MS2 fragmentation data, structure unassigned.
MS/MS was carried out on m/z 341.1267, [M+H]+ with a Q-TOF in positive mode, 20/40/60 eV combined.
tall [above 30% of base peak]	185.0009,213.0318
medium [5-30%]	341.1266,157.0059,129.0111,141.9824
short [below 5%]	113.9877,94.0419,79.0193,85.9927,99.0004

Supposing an [M+H]+ ion, M works out to 341.1267 - 1.0073 = 340.1194 Da.
Searched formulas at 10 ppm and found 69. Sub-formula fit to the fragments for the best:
C16H21ClN2O4 +1.3 ppm, 100%
C15H21N2O5P +1.8 ppm, 100%
C13H23F2N2O2PS +2.4 ppm, 100%
C12H19F3N4O2S +3.9 ppm, 100%
C10H16N10O2S +4.7 ppm, 100%
Fragments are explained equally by C16H21ClN2O4 and C15H21N2O5P; identified formula C16H21ClN2O4 (+1.3 ppm, RDBE 7).
Peak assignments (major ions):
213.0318 C10H10ClO3+, loss of C6H12N2O
185.0009 C8H6ClO3+, loss of C8H16N2O
157.0059 C7H6ClO2+, loss of C9H16N2O2
129.0111 C6H6ClO+, loss of C10H16N2O3
Which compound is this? (3S,4S)-1-(3-chloro-4-ethoxy-5-methoxybenzoyl)-4-methylpyrrolidine-3-carboxamide, C16H21ClN2O4, SMILES O=C(c1cc(Cl)c(OCC)c(OC)c1)N1CC(C)C(C(N)=O)C1.
